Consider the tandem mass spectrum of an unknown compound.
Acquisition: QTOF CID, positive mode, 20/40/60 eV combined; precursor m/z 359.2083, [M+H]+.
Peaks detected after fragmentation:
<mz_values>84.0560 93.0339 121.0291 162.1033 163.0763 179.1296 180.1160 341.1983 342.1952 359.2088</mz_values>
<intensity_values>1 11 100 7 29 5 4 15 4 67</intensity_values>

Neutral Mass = 358.2005
Precursor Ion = C19H27N4O3+
Fragments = 341.1983 C19H25N4O2+, 179.1296 C9H15N4+, 163.0763 C10H11O2+, 162.1033 C9H12N3+, 121.0291 C7H5O2+, 93.0339 C6H5O+
Neutral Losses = H2O (water) to 341.1983
Formula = C19H26N4O3
Rdbe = 9
Groups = amide, alcohol, benzene ring
Name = N-{[(1R,2R,4S)-2-hydroxy-4-(4-methyl-4H-1,2,4-triazol-3-yl)cyclopentyl]methyl}-4-(propan-2-yloxy)benzamide
Smiles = CC(C)Oc1ccc(C(=O)NCC2CC(c3nncn3C)CC2O)cc1
